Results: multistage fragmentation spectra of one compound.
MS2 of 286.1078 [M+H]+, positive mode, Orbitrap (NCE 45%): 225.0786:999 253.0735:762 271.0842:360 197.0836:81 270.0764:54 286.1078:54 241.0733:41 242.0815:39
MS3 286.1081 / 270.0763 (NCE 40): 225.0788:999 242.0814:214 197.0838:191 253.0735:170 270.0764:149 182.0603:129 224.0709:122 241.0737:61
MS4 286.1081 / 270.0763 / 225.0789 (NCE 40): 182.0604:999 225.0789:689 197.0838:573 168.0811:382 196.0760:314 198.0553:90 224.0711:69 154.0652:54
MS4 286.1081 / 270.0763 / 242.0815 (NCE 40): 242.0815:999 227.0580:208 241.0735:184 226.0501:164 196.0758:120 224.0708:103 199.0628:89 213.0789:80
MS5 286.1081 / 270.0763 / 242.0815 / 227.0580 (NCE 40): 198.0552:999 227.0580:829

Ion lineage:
C16H16NO4+, minus CH4 gives C15H12NO4+, minus CHO2 gives C14H11NO2+
C16H16NO4+, minus CH4 gives C15H12NO4+, minus CO gives C14H12NO3+, minus CH3 gives C13H9NO3+
Question: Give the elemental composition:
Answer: C16H15NO4
Question: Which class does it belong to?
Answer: Organoheterocyclic compounds > Quinolines and derivatives > Benzoquinolines
Question: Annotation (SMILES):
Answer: COc1cc2c(c(OC)c1O)c(=O)c1ccccc1n2C
